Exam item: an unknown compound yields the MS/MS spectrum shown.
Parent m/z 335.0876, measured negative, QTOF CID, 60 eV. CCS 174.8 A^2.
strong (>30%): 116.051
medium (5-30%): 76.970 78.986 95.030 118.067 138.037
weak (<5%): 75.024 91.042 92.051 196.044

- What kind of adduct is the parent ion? [M-H]-
- What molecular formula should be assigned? C16H17FN2O3S
- What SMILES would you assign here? S(C)(=O)(=O)Nc1ccccc1C(C)NC(=O)c1cccc(F)c1
